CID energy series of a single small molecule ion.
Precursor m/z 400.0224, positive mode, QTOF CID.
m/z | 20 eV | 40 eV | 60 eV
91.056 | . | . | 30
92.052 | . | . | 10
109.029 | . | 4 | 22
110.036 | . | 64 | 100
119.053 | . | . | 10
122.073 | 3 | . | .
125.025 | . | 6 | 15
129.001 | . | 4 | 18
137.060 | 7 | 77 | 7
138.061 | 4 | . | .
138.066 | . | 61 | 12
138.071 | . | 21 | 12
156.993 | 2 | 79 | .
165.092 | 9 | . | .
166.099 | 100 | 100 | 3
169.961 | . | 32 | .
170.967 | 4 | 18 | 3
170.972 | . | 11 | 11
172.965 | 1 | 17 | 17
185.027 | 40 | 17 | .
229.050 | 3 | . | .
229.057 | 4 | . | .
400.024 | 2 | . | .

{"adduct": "[M+H]+", "formula": "C16H18BrNO4S", "smiles": "CCOc1ccc(OCC)c(S(=O)(=O)Nc2ccc(Br)cc2)c1", "name": "N-(4-bromophenyl)-2,5-diethoxybenzene-1-sulfonamide"}
